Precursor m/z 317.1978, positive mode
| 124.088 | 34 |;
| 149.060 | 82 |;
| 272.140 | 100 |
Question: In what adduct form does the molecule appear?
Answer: [M+H]+
Question: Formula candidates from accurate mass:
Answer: C14H25FN4O3 (-1.7 ppm), C17H24N4O2 (+1.9 ppm), C12H24F4N4O (+6.0 ppm), C10H21FN10O (+6.8 ppm); 18 CHNOPSFCl formulas within 10 ppm
Question: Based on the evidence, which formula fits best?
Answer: C17H24N4O2
Question: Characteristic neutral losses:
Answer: C2H7N (dimethylamine or ethylamine) to 272.140
Question: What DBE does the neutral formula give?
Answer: 8
Question: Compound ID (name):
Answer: N-[2-(dimethylamino)-2-(1-methyl-1H-pyrazol-4-yl)ethyl]-4-ethyl-2-hydroxybenzamide
Question: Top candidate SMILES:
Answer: c1(C(CNC(=O)c2ccc(CC)cc2O)N(C)C)cnn(C)c1
Question: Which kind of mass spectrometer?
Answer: Bruker timsTOF Pro 2
Question: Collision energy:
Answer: 20 eV
Question: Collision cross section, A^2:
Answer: 182.0
